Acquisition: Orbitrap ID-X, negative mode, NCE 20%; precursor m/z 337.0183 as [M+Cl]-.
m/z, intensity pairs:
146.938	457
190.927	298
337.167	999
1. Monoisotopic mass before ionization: 302.0492
2. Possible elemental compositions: C11H15N2O4PS (-0.4 ppm), C8H5F3N8O2 (+0.5 ppm), C12H15ClN2O3S (-1.0 ppm), C10H11FN4O4S (+1.3 ppm), C13H16ClO4P (+4.7 ppm); 36 CHNOPSFCl formulas within 5 ppm
3. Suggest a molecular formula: C12H15ClN2O3S
4. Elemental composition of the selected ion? C12H15Cl2N2O3S-
5. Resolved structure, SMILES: CCC(=O)Nc1ccc(Cl)c(N2CCCS2(=O)=O)c1
